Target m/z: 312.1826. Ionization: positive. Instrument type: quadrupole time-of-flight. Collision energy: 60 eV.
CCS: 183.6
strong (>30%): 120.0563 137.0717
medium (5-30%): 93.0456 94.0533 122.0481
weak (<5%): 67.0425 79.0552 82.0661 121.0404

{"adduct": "[M+H]+", "formula": "C17H21N5O", "smiles": "CC(C)c1cc(C(=O)Nc2ccncc2C#N)nn1C(C)(C)C"}
